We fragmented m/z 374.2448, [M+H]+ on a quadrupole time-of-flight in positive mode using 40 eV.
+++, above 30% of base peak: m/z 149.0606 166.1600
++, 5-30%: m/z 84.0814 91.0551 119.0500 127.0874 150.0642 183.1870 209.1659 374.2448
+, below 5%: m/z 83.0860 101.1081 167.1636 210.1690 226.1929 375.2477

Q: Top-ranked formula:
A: C21H31N3O3
Q: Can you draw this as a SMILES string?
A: CC(NC(=O)NC1CCN(C2CCCCC2)CC1)c1ccc2c(c1)OCO2
